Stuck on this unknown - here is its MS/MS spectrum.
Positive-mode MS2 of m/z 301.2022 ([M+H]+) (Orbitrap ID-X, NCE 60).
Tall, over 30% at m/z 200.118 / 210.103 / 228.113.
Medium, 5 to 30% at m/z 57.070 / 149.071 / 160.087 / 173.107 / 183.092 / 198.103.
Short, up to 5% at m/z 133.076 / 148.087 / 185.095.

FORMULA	C17H24N4O
GROUPS	amide, nitrile, pyridine, pyrrolidine
SMILES	Cc1cc(C)c(C#N)c(N2CCC(C(=O)NC(C)(C)C)C2)n1
